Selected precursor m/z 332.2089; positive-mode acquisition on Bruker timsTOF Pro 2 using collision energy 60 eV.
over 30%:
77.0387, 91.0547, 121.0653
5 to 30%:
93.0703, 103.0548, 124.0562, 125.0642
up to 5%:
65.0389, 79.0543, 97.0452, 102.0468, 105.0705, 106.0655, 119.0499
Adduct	[M+H]+
Candidate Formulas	C14H26FN5O3 (-1.0 ppm), C17H25N5O2 (+2.4 ppm), C11H27F2N5O4 (-4.5 ppm); 17 CHNOPSFCl formulas within 10 ppm
Formula	C17H25N5O2
Precursor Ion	C17H26N5O2+
Fragments	121.0653 C8H9O+; 119.0499 C8H7O+; 103.0548 C8H7+; 93.0703 C7H9+; 91.0547 C7H7+; 79.0543 C6H7+; 77.0387 C6H5+
Diagnostic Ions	91.0547 = benzyl/tropylium; 77.0387 = phenyl
Smiles	CCC1CN(c2nnnn2Cc2cccc(CO)c2)CC(CC)O1
